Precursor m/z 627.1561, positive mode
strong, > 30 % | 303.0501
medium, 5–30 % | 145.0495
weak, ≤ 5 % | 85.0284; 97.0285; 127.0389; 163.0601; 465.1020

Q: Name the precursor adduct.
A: [M+H]+
Q: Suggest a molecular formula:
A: C27H30O17
Q: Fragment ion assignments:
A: 303.0501 C15H11O7+, 163.0601 C6H11O5+, 145.0495 C6H9O4+, 85.0284 C4H5O2+
Q: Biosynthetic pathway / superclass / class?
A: Shikimates and Phenylpropanoids > Flavonoids
Q: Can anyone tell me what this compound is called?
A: Quercetin 3-gentiobioside
Q: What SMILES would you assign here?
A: O=c1c(OC2OC(COC3OC(CO)C(O)C(O)C3O)C(O)C(O)C2O)c(-c2ccc(O)c(O)c2)oc2cc(O)cc(O)c12
Q: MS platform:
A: Orbitrap ID-X
Q: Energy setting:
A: NCE 15%
